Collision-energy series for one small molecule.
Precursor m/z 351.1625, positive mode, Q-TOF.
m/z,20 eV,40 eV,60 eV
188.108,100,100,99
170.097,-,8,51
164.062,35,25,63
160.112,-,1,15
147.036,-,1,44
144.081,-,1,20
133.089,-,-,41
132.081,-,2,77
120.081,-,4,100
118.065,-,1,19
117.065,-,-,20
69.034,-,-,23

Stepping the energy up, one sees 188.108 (C12H14NO+) lose its lead to 120.081 (C8H10N+).
{"adduct": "[M+H]+", "fragments": "188.108 C12H14NO+, 170.097 C12H12N+, 164.062 C8H7FN3+, 160.112 C11H14N+, 147.036 C8H4FN2+, 132.081 C9H10N+, 120.081 C8H10N+, 118.065 C8H8N+", "formula": "C20H19FN4O", "smiles": "CC(Nc1ncnc2c(F)cccc12)c1ccc(N2CCCC2=O)cc1", "name": "1-(4-{1-[(8-fluoroquinazolin-4-yl)amino]ethyl}phenyl)pyrrolidin-2-one"}
